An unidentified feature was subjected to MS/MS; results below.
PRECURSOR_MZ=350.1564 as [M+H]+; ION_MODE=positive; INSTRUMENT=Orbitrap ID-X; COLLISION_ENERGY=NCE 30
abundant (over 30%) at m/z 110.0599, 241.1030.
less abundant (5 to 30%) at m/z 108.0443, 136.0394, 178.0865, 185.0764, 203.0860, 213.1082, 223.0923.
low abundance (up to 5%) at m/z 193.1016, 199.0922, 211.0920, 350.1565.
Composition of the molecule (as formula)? C22H20FNO2. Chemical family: Biphenyls and derivatives. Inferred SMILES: O=C(CCCc1ccc(-c2ccccc2F)cc1)Nc1ccc(O)cc1. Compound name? CMPD1.
